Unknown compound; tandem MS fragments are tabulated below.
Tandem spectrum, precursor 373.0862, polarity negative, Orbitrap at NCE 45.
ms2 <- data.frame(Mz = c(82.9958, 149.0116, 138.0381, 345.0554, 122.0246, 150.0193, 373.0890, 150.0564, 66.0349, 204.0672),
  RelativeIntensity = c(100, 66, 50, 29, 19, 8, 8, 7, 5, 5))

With [M-H]- as the ion type, we get M = 373.0862 + 1.0073 = 374.0935.
Elemental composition C18H18N2O5S (-0.4 ppm, RDBE 11), picked from 79 formulas within 5 ppm.
Annotated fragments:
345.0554 C16H13N2O5S-, loss of ethylene (C2H4)
204.0672 C11H10NO3-, loss of C7H7NO2S
150.0564 C8H8NO2-, loss of C10H9NO3S
150.0193 C7H4NO3-, loss of C11H13NO2S
149.0116 C7H3NO3-, loss of C11H14NO2S
138.0381 C7H8NS-, loss of C11H9NO5
122.0246 C6H4NO2-, loss of C12H13NO3S
82.9958 C4H3S-, loss of C14H14N2O5
66.0349 C4H4N-, loss of C14H13NO5S
Fragmentation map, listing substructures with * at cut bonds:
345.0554 *Oc1ccc(NC(=O)C2COCC(=O)N2Cc2cccs2)cc1O*
204.0672 *CC(*)C(=O)Nc1ccc2c(c1)OCCO2
150.0564 *Nc1ccc2c(c1)OCCO2
82.9958 *c1cccs1
Result: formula C18H18N2O5S, SMILES O=C(Nc1ccc2c(c1)OCCO2)C1COCC(=O)N1Cc1cccs1
